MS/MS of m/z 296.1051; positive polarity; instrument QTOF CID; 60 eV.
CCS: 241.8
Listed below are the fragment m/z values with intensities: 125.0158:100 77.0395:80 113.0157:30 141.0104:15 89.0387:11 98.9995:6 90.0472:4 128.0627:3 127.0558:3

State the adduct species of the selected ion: [M+H]+
Give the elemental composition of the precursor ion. C15H19ClNO3+
Diagnostic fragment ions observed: 125.0158 = chlorobenzyl, 77.0395 = phenyl
Which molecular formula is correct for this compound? C15H18ClNO3
Rings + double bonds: 7
Contained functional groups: ester; amide; benzene ring; aryl chloride
Give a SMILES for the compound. CCOC(=O)C(c1ccc(Cl)cc1)N(C(C)=O)C1CC1
